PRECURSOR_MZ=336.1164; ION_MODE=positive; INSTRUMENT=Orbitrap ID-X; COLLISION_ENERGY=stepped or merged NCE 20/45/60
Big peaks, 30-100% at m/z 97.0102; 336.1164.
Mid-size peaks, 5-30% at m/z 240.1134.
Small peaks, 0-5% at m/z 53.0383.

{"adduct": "[M+H]+", "candidate_formulas": "C19H17N3OS (-0.3 ppm), C11H19ClFN7S (-1.2 ppm), C11H21N5O3S2 (+1.6 ppm); 32 CHNOPSFCl formulas within 5 ppm", "formula": "C19H17N3OS", "fragments": "240.1134 C14H14N3O+, 97.0102 C5H5S+", "rdbe": "13", "groups": "lactam, benzene ring, thiophene, pyrimidine", "name": "4-METHYL-2-PHENYL-8-[(THIOPHEN-2-YL)METHYL]-5H,6H,7H,8H-PYRIDO[2,3-D]PYRIMIDIN-7-ONE", "smiles": "Cc1nc(-c2ccccc2)nc2c1CCC(=O)N2Cc1cccs1"}
